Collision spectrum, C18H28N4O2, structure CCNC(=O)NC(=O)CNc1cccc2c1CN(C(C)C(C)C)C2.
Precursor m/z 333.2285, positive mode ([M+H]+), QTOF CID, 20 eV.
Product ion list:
• 288.1707: 100
• 262.1916: 80
• 333.2282: 77
• 218.0927: 15
• 192.1138: 9
• 177.1027: 4
• 203.0826: 4
• 163.0880: 2
• 217.1710: 2
Collision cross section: 176.2
